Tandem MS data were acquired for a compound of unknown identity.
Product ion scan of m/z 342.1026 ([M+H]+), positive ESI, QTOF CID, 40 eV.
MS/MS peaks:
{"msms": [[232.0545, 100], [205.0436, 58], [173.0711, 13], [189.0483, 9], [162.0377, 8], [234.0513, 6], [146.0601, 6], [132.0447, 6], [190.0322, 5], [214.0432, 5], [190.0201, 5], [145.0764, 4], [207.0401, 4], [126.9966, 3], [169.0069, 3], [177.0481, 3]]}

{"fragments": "232.0545 C11H10N3OS+, 214.0432 C11H8N3S+, 205.0436 C10H9N2OS+, 189.0483 C10H9N2S+, 169.0069 C6H5N2O2S+, 132.0447 C8H6NO+, 126.9966 C4H3N2OS+", "formula": "C16H15N5O2S", "smiles": "CC(=O)Nc1nc(C(=O)Nc2cccc(Cn3ccnc3)c2)cs1"}
